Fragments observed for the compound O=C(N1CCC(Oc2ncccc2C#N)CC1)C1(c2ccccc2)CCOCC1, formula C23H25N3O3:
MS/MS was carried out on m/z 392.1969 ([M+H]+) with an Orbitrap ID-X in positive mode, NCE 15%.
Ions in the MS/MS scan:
strong (above 30% of base peak): 272.1644 161.0961 230.1175
weak (below 5%): 392.1966 160.1121 84.0807
